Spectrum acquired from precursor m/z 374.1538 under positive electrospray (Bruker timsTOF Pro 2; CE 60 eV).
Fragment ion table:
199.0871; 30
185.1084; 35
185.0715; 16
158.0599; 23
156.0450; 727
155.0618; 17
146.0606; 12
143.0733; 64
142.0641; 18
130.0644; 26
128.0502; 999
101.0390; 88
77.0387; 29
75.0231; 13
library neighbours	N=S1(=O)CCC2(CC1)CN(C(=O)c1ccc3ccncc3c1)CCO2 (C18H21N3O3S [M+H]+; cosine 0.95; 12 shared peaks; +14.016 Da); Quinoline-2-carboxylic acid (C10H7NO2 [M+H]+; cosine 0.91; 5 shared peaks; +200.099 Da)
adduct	[M+H]+
formula	C19H23N3O3S
precursor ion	C19H24N3O3S+
fragments	185.1084 C12H13N2+, 156.0450 C10H6NO+, 128.0502 C9H6N+
diagnostic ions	77.0387 = phenyl
smiles	CN=S1(=O)CCC2(CC1)CN(C(=O)c1cccc3cnccc13)CCO2
